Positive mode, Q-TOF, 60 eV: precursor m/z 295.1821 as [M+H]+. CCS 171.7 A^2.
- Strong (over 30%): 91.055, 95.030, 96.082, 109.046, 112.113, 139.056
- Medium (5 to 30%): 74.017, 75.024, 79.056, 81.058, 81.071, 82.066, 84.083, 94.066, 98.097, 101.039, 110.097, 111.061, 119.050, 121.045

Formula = C16H23FN2O2
Smiles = c1(F)cccc(OC(C)C(=O)NCC2(C)CCNCC2)c1
